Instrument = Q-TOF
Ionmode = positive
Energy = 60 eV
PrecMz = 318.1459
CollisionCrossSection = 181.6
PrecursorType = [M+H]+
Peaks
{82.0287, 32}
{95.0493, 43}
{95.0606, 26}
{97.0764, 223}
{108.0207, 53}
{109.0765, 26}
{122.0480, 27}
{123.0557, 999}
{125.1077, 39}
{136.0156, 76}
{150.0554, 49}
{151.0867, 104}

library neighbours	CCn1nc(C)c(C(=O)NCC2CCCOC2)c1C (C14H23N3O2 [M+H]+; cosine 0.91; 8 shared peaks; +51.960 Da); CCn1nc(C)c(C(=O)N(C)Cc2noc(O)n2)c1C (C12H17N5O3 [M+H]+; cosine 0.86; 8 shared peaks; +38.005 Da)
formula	C16H19N3O4
fragments	151.0867 C8H11N2O+; 150.0554 C8H8NO2+; 125.1077 C7H13N2+; 123.0557 C6H7N2O+; 97.0764 C5H9N2+; 95.0493 C6H7O+
smiles	CCn1nc(C)c(C(=O)Nc2ccc(C(=O)O)c(OC)c2)c1C
name	4-(1-ethyl-3,5-dimethyl-1H-pyrazole-4-amido)-2-methoxybenzoic acid
